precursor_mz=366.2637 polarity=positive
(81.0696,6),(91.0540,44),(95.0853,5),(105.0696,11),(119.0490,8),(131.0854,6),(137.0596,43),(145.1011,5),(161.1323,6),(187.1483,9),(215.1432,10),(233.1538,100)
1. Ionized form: [M+NH4]+
2. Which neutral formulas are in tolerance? C21H32O4 (-0.5 ppm), C12H26F2N10 (-3.2 ppm), C14H29FN6O3 (+3.9 ppm), C22H28N4 (-4.4 ppm); 11 CHNOPSFCl formulas within 5 ppm
3. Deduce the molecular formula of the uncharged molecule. C21H32O4
4. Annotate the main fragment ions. 233.1538 C15H21O2+; 215.1432 C15H19O+; 137.0596 C8H9O2+; 105.0696 C8H9+; 91.0540 C7H7+
5. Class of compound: Prenol lipids / Sesquiterpenoids
6. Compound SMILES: C=C(C(=O)O)C1CC(OC(=O)CC(C)CC)C2(C)CCCC(=C)C2C1
7. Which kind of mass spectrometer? Orbitrap ID-X
8. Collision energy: NCE 15/20/60 merged
